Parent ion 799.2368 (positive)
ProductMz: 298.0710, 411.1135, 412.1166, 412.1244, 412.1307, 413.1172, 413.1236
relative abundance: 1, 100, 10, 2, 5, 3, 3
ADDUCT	[2M+Na]+
NEUTRAL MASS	388.1235
FORMULA	C20H18F2N2O4
RDBE	12
INSTRUMENT	Bruker timsTOF Pro 2
COLLISION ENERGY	60 eV
CCS	263.2
